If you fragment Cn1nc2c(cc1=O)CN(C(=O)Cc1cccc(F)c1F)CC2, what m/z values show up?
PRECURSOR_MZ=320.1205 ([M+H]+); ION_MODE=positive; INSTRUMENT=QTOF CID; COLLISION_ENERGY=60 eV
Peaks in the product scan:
Abundant | 127.036 [C7H5F2+]
Less abundant | 80.050 [C5H6N+], 101.020, 107.061 [C6H7N2+], 137.071 [C7H9N2O+], 138.080, 149.070 [C8H9N2O+], 150.069, 163.075, 164.084
Low abundance | 92.049, 165.082
